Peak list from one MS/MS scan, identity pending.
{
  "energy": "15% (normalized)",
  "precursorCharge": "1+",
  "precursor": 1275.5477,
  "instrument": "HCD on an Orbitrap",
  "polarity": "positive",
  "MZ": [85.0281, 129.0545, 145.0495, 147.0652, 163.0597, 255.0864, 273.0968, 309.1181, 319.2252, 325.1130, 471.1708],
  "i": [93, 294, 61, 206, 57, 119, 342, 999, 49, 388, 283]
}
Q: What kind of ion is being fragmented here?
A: [M+H]+
Q: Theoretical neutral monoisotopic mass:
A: 1274.5415
Q: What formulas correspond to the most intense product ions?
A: 471.1708 C18H31O14+; 163.0597 C6H11O5+; 147.0652 C6H11O4+; 145.0495 C6H9O4+; 129.0545 C6H9O3+; 85.0281 C4H5O2+
Q: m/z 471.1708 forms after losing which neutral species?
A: C38H60O18
Q: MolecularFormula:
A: C56H90O32
Q: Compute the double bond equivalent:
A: 12
Q: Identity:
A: Rebaudioside n
Q: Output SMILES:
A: C=C1CC23CCC4C(C)(C(=O)OC5OC(CO)C(O)C(OC6OC(CO)C(O)C(O)C6O)C5OC5OC(C)C(O)C(O)C5O)CCCC4(C)C2CCC1(OC1OC(CO)C(O)C(OC2OC(CO)C(O)C(O)C2O)C1OC1OC(CO)C(O)C(O)C1O)C3
